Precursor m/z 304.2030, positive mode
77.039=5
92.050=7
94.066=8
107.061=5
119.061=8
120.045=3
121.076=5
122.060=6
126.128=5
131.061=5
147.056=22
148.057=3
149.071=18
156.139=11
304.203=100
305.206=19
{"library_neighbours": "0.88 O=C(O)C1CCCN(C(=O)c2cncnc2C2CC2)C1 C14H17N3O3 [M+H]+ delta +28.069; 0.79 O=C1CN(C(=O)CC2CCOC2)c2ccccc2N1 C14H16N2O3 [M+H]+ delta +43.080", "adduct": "[M+H]+", "formula": "C17H25N3O2", "smiles": "CC(C)C1(CO)CCCN(C(=O)c2cncnc2C2CC2)C1", "name": "[1-(4-cyclopropylpyrimidine-5-carbonyl)-3-(propan-2-yl)piperidin-3-yl]methanol", "instrument": "Bruker timsTOF Pro 2", "collision_energy": "stepped 20/40/60 eV", "ccs": "174.0"}
